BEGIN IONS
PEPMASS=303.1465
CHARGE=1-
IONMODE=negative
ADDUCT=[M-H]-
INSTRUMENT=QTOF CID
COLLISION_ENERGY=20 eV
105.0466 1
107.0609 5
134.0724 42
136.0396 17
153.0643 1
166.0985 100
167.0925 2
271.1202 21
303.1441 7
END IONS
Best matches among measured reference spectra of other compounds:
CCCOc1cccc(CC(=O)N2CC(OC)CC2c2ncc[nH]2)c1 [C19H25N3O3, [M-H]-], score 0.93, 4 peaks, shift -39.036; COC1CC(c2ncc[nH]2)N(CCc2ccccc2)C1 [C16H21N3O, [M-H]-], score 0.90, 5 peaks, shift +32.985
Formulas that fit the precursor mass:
C15H20N4O3 (+0.8 ppm), C13H22F2N4S (+1.5 ppm), C10H23F3N4OS (-2.3 ppm), C12H24ClF3N2O (+2.8 ppm), C12H21FN4O4 (-3.0 ppm); 21 CHNOPSFCl formulas within 10 ppm
Provide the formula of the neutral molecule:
C15H20N4O3
Product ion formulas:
271.1202 C14H15N4O2-, 166.0985 C8H12N3O-, 134.0724 C7H8N3-
Anyone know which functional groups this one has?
amide, methoxy, pyrrolidine, imidazole
Suggested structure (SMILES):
c1(C)onc(C)c1CC(=O)N1CC(OC)CC1c1ncc[nH]1
